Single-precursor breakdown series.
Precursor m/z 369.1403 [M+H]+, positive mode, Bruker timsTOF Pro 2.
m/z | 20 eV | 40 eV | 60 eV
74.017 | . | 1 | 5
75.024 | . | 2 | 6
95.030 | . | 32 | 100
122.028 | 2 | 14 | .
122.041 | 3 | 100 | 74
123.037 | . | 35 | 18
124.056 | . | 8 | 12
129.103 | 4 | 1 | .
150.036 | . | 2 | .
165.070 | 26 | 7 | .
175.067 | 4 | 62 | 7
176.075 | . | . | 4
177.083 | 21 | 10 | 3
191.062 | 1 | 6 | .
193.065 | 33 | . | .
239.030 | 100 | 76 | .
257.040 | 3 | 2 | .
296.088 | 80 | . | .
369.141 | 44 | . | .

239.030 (C10H8FN2O2S+) dominates at low energy and 95.030 (C6H4F+) at high energy.
Annotated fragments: 296.088 C13H15FN3O2S+; 239.030 C10H8FN2O2S+; 177.083 C10H10FN2+; 175.067 C10H8FN2+; 122.028 C3H8NO2S+; 95.030 C6H4F+
Molecular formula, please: C16H21FN4O3S
Structural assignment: CCNC(=O)CN(CC)S(=O)(=O)c1cnn(-c2ccc(F)cc2)c1C
